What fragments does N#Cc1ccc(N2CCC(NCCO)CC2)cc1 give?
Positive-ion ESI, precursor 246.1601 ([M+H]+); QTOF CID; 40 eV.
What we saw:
Peak m/z	rel. int. %
129.0454	100
131.0608	77
157.0768	67
185.1074	55
102.0340	34
143.0612	30
170.0844	12
Ion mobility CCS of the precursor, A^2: 164.7
